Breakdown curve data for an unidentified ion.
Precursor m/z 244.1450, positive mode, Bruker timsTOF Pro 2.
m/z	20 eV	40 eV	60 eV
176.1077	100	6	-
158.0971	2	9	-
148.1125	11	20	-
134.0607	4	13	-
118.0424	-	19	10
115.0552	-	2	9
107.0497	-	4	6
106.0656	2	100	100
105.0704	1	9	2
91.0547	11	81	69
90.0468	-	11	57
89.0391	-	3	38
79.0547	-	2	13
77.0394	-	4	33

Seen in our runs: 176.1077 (C11H14NO+) tops the low-energy scan, 106.0656 (C7H8N+) tops the high-energy scan.
1. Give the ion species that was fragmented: [M+H]+
2. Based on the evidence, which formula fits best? C14H17N3O
3. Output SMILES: CC(C)NC(=O)c1ccc(Cn2cccn2)cc1
